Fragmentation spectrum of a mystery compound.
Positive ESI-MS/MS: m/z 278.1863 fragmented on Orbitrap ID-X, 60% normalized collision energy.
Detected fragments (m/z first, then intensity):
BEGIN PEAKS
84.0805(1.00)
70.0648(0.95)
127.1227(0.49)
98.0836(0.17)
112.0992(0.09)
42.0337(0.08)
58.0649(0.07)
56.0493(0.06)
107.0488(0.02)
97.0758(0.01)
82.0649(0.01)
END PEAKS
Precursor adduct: [M+H]+. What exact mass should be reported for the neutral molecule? 277.1790. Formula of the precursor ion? C15H24N3O2+. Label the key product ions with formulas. 127.1227 C7H15N2+, 84.0805 C5H10N+, 70.0648 C4H8N+. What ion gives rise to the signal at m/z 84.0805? C5H10N+. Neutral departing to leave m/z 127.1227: C8H9NO2. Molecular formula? C15H23N3O2. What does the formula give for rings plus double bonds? 6. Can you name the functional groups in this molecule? amide; phenol; tertiary amine; benzene ring; piperazine. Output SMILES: c1c(O)cccc1CNC(=O)C(C)N1CCN(C)CC1.
